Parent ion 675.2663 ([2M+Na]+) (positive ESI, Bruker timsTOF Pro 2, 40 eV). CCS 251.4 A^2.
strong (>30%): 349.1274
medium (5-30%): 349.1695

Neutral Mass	326.1379
Formula	C17H18N4O3
Fragments	349.1274 C17H18N4NaO3+
